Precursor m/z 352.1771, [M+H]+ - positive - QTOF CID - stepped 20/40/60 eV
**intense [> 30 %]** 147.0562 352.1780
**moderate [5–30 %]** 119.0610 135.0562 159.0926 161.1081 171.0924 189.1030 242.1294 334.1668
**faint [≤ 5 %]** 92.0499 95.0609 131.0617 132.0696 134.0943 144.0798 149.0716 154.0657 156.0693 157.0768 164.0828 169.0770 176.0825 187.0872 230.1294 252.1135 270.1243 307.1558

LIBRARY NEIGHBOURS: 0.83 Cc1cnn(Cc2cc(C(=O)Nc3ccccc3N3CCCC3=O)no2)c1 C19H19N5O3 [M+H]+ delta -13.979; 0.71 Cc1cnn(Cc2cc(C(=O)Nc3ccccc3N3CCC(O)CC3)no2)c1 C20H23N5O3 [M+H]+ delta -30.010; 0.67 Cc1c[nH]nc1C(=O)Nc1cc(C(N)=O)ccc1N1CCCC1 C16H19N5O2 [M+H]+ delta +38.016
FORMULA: C19H21N5O2
FRAGMENTS: 171.0924 C11H11N2+, 147.0562 C8H7N2O+, 119.0610 C7H7N2+
NAME: 5-[(4-methyl-1H-pyrazol-1-yl)methyl]-N-[2-(pyrrolidin-1-yl)phenyl]-1,2-oxazole-3-carboxamide
SMILES: Cc1cnn(Cc2cc(C(=O)Nc3ccccc3N3CCCC3)no2)c1
